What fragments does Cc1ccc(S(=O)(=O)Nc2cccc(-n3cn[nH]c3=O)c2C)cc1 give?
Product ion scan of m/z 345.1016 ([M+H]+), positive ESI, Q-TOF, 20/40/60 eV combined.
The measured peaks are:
strong (>30%): 159.0562 [C9H7N2O+] 345.1016 [C16H17N4O3S+]
medium (5-30%): 91.0550 [C7H7+] 104.0500 [C7H6N+] 105.0577 [C7H7N+] 106.0659 [C7H8N+] 116.0502 117.0580 131.0611 146.0720 [C8H8N3+] 155.0168 [C7H7O2S+] 173.0832 [C9H9N4+] 189.0781 [C9H9N4O+] 190.0856 309.0802
Ion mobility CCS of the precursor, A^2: 176.6
